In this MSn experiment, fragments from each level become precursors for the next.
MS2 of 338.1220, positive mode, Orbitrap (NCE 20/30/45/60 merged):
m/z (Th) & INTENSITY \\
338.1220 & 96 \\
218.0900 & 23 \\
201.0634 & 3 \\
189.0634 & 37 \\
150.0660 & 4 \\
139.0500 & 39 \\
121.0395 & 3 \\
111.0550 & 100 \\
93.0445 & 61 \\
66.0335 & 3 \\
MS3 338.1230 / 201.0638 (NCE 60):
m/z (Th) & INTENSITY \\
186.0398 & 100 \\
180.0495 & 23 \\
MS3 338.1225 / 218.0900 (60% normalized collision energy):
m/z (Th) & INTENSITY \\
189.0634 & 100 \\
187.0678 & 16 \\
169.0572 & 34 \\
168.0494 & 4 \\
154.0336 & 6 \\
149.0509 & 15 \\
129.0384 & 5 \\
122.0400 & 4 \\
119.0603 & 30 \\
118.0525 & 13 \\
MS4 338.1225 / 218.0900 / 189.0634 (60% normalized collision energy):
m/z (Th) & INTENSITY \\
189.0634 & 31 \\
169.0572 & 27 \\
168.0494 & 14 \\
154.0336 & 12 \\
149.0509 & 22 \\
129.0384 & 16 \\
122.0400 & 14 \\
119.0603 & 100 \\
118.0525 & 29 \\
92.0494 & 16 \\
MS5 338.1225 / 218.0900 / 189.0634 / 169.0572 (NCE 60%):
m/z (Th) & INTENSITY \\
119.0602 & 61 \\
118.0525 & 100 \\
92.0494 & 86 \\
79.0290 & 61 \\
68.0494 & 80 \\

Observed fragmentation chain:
C15H15F3N5O+, minus C6H7N3O gives C9H8F3N2+
C15H15F3N5O+, minus C6H4N2O gives C9H11F3N3+, minus CH3N gives C8H8F3N2+, minus FH gives C8H7F2N2+
{"adduct": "[M+H]+", "formula": "C15H14F3N5O", "smiles": "c1(C(F)(F)F)ccnc(C2CCN(C(=O)c3ncccc3N)C2)n1"}
